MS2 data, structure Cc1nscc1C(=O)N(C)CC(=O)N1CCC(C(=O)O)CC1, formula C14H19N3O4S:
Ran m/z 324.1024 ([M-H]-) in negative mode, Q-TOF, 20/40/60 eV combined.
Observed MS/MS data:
High: 128.072 [C6H10NO2-]; 324.103 [C14H18N3O4S-]. Mid: 180.000 [C7H4N2O2S-]; 181.008 [C7H5N2O2S-]; 195.024 [C8H7N2O2S-]; 251.104. Low: 96.046 [C5H6NO-]; 128.017 [C5H6NOS-].
CCS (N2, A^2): 173.2
